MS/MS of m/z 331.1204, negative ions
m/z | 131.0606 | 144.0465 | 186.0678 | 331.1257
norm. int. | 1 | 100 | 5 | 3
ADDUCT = [M-H]-
FORMULA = C19H16N4O2
FRAGMENTS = 186.0678 C10H8N3O-; 144.0465 C9H6NO-
SMILES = C#CCNC(=O)c1ccc(NCc2cc(-c3ccccc3)on2)nc1
INSTRUMENT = Bruker timsTOF Pro 2
COLLISION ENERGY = 20 eV
CCS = 189.9
